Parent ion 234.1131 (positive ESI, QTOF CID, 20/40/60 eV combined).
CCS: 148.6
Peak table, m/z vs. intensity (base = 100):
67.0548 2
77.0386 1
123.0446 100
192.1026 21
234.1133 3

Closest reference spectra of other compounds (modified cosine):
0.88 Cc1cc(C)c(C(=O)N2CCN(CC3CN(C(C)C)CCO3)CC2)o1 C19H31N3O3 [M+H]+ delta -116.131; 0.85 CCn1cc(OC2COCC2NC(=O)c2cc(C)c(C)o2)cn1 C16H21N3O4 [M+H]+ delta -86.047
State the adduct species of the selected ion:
[M+H-H2O]+
So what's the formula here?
C13H17NO4
Write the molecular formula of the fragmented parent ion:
C13H16NO3+
Structure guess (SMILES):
Cc1cc(C)c(C(=O)N2CCCC2CC(=O)O)o1
Putative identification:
2-[1-(3,5-dimethylfuran-2-carbonyl)pyrrolidin-2-yl]acetic acid
